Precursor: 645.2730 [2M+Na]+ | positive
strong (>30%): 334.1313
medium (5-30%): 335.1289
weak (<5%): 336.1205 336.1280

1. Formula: C13H21N5O2S
2. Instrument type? Bruker timsTOF Pro 2
3. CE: 20 eV
4. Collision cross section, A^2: 244.2
